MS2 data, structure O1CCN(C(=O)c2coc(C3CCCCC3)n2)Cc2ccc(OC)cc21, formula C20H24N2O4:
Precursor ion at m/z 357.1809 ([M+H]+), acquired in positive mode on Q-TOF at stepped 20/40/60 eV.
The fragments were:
83.086=2 95.024=3 95.086=2 122.097=4 150.092=2
177.103=11 178.088=9 221.129=100
Collision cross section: 189.4
